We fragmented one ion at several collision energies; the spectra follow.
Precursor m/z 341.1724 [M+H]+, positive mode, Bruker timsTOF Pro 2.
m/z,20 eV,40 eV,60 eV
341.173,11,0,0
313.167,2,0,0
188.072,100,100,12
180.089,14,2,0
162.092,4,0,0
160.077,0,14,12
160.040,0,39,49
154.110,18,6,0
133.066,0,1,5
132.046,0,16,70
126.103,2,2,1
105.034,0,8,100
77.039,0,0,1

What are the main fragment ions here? 188.072 C11H10NO2+, 180.089 C7H10N5O+, 160.077 C10H10NO+, 160.040 C9H6NO2+, 154.110 C6H12N5+, 132.046 C8H6NO+
Empirical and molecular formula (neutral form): C17H20N6O2
Connectivity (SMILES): C1CCN(C(=O)c2cc3ccc(OCC)cc3[nH]2)CC1c1nnn[nH]1
Name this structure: 6-ethoxy-2-[3-(1H-1,2,3,4-tetrazol-5-yl)piperidine-1-carbonyl]-1H-indole
